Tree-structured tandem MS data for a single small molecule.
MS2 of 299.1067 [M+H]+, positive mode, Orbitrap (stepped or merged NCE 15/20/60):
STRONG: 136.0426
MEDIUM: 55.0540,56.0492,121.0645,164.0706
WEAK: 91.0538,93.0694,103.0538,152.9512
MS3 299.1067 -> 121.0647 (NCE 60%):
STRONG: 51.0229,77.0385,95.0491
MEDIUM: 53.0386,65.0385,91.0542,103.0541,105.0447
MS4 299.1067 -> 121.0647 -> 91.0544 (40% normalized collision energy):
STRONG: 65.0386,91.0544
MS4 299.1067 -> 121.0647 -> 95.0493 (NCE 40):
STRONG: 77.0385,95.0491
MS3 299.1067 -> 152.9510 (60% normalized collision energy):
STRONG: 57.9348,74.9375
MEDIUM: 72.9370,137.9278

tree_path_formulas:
C13H19N2O4S+ -(C5H10N2O3S)-> C8H9O+ -(CH2O)-> C7H7+
C13H19N2O4S+ -(C5H10N2O3S)-> C8H9O+ -(C2H2)-> C6H7O+
Empirical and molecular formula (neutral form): C13H18N2O4S
Canonical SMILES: O=C(NCCc1ccc(O)cc1)NC1CCS(=O)(=O)C1
